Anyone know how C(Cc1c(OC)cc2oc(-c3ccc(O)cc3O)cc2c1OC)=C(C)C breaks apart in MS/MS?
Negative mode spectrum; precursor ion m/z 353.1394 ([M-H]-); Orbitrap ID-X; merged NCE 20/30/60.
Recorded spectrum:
[109.029,7] "C6H5O2-" / [145.029,8] "C9H5O2-" / [173.024,34] "C10H5O3-" / [240.042,8] "C14H8O4-" / [268.036,21] "C15H8O5-" / [280.036,18] / [283.060,6] "C16H11O5-" / [295.059,12] / [295.096,7] "C18H15O4-" / [323.090,26] "C19H15O5-" / [338.114,100] / [353.137,98]
